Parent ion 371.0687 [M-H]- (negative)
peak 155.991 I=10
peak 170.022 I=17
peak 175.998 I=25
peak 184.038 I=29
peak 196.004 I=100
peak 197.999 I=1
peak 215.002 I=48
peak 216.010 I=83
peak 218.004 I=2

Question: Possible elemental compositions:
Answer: C16H15F3N2O3S (+1.2 ppm), C21H12F4O2 (-3.7 ppm), C15H21N2O3PS2 (+7.7 ppm), C11H22Cl2N6S2 (+9.5 ppm); 167 CHNOPSFCl formulas within 10 ppm
Question: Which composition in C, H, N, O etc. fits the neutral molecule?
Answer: C16H15F3N2O3S
Question: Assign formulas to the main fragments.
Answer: 196.004 C9H4F2NS-; 175.998 C9H3FNS-
Question: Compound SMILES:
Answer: Cc1c(C(=O)N2CCCC(C(=O)O)C2)sc2nc(C(F)(F)F)ccc12
Question: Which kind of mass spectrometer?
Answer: Bruker timsTOF Pro 2
Question: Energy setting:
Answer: 60 eV
Question: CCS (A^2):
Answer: 182.3
